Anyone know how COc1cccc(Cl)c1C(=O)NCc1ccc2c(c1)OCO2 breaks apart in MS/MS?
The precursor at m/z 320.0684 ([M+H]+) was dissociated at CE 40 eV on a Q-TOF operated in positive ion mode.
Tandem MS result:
>30% at m/z 135.0449 [C8H7O2+].
5-30% at m/z 169.0062 [C8H6ClO2+]	77.0399 [C6H5+].
<5% at m/z 105.0346 [C7H5O+]	79.0556 [C6H7+].
Ion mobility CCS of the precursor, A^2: 170.4
